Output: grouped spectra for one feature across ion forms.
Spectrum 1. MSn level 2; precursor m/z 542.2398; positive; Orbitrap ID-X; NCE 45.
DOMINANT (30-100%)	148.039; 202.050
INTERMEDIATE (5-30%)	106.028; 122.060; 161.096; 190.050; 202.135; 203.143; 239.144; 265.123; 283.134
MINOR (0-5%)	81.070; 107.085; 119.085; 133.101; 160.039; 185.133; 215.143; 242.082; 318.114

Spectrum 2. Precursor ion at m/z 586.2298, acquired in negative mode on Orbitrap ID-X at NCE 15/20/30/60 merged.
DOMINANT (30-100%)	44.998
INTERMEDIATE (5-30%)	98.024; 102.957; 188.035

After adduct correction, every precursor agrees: 541.2325 from 542.2398 as [M+H]+, 541.2316 from 586.2298 as [M+HCOO]-.
Q: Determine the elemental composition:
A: C29H35NO9
Q: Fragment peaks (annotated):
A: from the [M+H]+ precursor, 203.143 C14H19O+, 202.135 C14H18O+, 202.050 C11H8NO3+, 190.050 C10H8NO3+, 161.096 C11H13O+
Q: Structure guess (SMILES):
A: CC(=O)OCC1(C)C(OC(C)=O)CCC2(C)C1CC(O)C1(C)Oc3cc(-c4cccnc4)oc(=O)c3C(O)C21
Q: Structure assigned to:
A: 7-deacetylpyripyropene A
Q: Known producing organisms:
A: Neosartorya pseudofischeri, Aspergillus fumigatus, Aspergillus fischeri
